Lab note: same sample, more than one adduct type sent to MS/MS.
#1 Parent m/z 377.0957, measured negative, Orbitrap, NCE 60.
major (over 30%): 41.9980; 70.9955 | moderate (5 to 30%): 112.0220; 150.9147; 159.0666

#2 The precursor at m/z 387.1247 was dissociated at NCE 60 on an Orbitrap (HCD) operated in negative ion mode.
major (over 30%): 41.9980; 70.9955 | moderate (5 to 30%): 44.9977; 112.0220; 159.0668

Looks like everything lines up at 342.1263 from 377.0957 as [M+Cl]-; 342.1265 from 387.1247 as [M+HCOO]- neutral.
What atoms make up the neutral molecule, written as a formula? C16H18N6OS. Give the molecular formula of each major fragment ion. from the [M+Cl]- precursor, 112.0220 C5H6NS-; 41.9980 CNO-. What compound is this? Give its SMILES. C(=O)(NCCNc1cc(-n2cccc2)ncn1)c1sc(C)nc1C.
